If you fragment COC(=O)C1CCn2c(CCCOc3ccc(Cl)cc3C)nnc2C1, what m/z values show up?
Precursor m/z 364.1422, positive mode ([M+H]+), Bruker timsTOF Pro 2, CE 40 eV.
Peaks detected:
```
136.0873[248] (C7H10N3+)
162.1030[48] (C9H12N3+)
194.0929[25] (C9H12N3O2+)
195.1005[999]
208.1085[31] (C10H14N3O2+)
222.1240[115] (C11H16N3O2+)
364.1430[81] (C18H23ClN3O3+)
```
